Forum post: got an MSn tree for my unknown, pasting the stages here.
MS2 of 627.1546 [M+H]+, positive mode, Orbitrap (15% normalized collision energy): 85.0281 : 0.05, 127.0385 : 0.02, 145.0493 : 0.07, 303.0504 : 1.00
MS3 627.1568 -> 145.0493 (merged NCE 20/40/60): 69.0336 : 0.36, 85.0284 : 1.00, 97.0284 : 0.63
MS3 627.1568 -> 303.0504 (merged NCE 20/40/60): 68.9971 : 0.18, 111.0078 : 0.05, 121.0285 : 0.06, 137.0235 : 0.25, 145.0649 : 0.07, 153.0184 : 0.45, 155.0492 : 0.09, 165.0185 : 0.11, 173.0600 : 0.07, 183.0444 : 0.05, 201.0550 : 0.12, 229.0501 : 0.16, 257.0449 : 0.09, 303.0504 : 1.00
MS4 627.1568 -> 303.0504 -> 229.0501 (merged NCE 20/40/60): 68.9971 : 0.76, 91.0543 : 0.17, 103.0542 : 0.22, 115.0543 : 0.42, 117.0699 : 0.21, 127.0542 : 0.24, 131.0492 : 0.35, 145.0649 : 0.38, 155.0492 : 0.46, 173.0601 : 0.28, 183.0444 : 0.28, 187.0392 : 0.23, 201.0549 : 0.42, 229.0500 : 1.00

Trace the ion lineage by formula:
C27H31O17+ -(C21H22O13)-> C6H9O4+
C27H31O17+ -(C12H20O10)-> C15H11O7+
Question: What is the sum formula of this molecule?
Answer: C27H30O17
Question: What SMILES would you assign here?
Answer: O=c1c(OC2OC(CO)C(O)C(O)C2OC2OC(CO)C(O)C(O)C2O)c(-c2ccc(O)c(O)c2)oc2cc(O)cc(O)c12
Question: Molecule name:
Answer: Baimaside
Question: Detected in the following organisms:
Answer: Equisetum arvense, Warburgia stuhlmannii and others
